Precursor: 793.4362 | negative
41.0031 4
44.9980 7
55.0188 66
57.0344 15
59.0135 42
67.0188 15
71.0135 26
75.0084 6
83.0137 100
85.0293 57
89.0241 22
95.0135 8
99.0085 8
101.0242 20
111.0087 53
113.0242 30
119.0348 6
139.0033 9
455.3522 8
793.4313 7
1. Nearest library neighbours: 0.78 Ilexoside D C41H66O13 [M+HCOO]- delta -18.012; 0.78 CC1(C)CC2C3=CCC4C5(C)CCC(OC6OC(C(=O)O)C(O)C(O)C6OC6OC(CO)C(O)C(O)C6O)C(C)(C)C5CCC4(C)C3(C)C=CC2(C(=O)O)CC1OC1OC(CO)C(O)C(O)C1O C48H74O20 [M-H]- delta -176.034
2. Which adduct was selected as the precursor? [M-H]-
3. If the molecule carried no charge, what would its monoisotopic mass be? 794.4453
4. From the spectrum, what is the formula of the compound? C42H66O14
5. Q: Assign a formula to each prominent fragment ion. 113.0242 C5H5O3-; 111.0087 C5H3O3-; 89.0241 C3H5O3-; 85.0293 C4H5O2-; 83.0137 C4H3O2-; 71.0135 C3H3O2-; 59.0135 C2H3O2-; 55.0188 C3H3O-
6. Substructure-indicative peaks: 113.0242 = hexuronic-acid or hexose ring fragment; 59.0135 = acetate or sugar cross-ring ion
7. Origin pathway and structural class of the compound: Terpenoids > Triterpenoids > Oleanane triterpenoids
8. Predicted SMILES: CC12CCC3C(C)(C)C(OC4OC(C(=O)O)C(O)C(OC5OC(CO)C(O)C(O)C5O)C4O)CCC3(C)C1CC=C1C3CC(C)(C)CCC3(C(=O)O)CCC12C
9. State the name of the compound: Calenduloside G
10. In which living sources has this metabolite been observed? Aralia elata, Aralia armata
11. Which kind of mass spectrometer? Orbitrap ID-X, MSn scans merged into one pseudo-MS2
12. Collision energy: merged NCE 20/40/45/60
